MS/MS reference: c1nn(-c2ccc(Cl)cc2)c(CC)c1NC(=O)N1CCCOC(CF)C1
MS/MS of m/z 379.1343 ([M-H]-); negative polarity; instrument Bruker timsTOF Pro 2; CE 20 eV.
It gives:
• 82.065; 4.0 <C5H8N->
• 94.066; 6.2 <C6H8N->
• 112.077; 15.3 <C6H10NO->
• 219.033; 2.9 <C11H8ClN2O->
• 220.064; 2.4 <C11H11ClN3->
• 246.044; 85.3 <C12H9ClN3O->
• 266.050; 10.1
• 301.085; 9.3 <C15H14ClN4O->
• 359.128; 100.0 <C18H20ClN4O2->
• 379.134; 92.2 <C18H21ClFN4O2->
